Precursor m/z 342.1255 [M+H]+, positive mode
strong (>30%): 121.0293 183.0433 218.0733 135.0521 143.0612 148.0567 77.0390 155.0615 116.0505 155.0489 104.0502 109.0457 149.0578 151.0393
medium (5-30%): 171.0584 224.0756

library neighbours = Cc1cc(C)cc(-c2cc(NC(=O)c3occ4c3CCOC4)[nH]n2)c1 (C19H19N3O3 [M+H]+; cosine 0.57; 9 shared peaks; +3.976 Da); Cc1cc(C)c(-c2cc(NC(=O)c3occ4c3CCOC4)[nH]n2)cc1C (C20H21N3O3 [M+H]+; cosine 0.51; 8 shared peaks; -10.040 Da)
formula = C18H16FN3O3
diagnostic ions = 109.0457 = fluorobenzyl, 77.0390 = phenyl
smiles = c1c(-c2cc(C)ccc2F)n[nH]c1NC(=O)c1occ2c1CCOC2
instrument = Bruker timsTOF Pro 2
collision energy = 60 eV
ccs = 183.0
